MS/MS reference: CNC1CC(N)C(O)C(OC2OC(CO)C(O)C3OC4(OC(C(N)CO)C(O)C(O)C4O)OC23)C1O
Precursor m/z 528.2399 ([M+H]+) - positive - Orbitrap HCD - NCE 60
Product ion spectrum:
177.1236 79 C7H17N2O3+
160.0968 20 C7H14NO3+
159.1129 20 C7H15N2O2+
132.0655 27 C5H10NO3+
113.0232 17 C5H5O3+
98.0598 24 C5H8NO+
85.0282 42 C4H5O2+
84.0441 14 C4H6NO+
81.0332 22 C5H5O+
69.0333 31 C4H5O+
60.0442 100 C2H6NO+
58.0649 35 C3H8N+
